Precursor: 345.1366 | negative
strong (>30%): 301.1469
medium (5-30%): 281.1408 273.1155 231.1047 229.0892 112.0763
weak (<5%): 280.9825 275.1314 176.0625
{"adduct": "[M-H]-", "formula": "C17H19FN4O3", "smiles": "CC(C)(C(=O)O)C(=O)N1CCn2c(Cc3ccccc3F)nnc2C1", "instrument": "Orbitrap ID-X", "collision_energy": "NCE 20%"}
